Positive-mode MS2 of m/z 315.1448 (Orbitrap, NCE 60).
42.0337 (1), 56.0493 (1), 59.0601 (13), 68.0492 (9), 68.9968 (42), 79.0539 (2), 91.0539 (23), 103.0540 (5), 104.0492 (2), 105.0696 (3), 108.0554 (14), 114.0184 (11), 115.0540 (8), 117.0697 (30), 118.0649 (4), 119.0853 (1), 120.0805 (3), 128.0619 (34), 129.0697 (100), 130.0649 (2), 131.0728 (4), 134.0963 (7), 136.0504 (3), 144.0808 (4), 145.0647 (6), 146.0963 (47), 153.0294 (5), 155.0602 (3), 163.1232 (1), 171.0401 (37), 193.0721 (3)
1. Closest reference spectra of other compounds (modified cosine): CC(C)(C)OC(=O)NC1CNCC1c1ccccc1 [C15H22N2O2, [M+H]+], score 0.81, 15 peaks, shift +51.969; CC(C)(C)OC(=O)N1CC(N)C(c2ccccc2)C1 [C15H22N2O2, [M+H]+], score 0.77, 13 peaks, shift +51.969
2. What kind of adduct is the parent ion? [M+H]+
3. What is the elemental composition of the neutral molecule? C16H18N4O3
4. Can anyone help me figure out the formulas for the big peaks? 146.0963 C10H12N+, 129.0697 C10H9+, 128.0619 C10H8+, 117.0697 C9H9+, 115.0540 C9H7+, 91.0539 C7H7+, 68.0492 C4H6N+, 59.0601 C2H7N2+
5. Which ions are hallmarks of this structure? 91.0539 = benzyl/tropylium
6. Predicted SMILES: Cn1c(=O)[nH]cc(C(=O)N2CC(N)C(c3ccccc3)C2)c1=O
